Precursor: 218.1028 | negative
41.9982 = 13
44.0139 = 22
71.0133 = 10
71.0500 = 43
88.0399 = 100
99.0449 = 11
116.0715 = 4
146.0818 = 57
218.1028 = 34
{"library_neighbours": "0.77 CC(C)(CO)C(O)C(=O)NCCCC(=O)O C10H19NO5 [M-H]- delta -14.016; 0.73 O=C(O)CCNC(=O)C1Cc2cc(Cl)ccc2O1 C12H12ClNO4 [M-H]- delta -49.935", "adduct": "[M-H]-", "candidate_formulas": "C9H17NO5 (-2.7 ppm), C5H13F4N5 (-2.9 ppm), C10H18FNOS (+3.5 ppm)", "formula": "C9H17NO5", "smiles": "CC(C)(CO)C(O)C(=O)NCCC(=O)O", "name": "pantothenic acid", "instrument": "Orbitrap ID-X, MSn scans merged into one pseudo-MS2", "collision_energy": "NCE 20/30/40/60 merged"}
